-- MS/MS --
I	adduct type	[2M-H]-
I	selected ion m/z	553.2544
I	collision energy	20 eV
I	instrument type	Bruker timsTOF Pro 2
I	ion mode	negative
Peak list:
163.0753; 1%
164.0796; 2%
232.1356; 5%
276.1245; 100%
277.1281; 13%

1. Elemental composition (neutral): C15H19NO4
2. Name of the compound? 4-(2-phenylbutanoyl)morpholine-3-carboxylic acid
3. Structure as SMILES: CCC(C(=O)N1CCOCC1C(=O)O)c1ccccc1
